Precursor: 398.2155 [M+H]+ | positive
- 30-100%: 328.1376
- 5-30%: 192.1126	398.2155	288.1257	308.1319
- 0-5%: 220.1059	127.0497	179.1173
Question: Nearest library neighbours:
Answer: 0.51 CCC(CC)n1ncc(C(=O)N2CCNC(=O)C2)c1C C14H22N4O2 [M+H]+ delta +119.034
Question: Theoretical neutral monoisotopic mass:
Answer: 397.2089
Question: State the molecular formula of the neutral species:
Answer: C19H26F3N5O
Question: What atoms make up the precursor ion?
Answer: C19H27F3N5O+
Question: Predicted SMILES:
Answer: CCC(CC)n1nc(C)cc1C(=O)N1CCCC(n2ccc(C(F)(F)F)n2)C1
Question: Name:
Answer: 1-[3-methyl-1-(pentan-3-yl)-1H-pyrazole-5-carbonyl]-3-[3-(trifluoromethyl)-1H-pyrazol-1-yl]piperidine
Question: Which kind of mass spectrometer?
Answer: Orbitrap ID-X
Question: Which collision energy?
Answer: 20% (normalized)
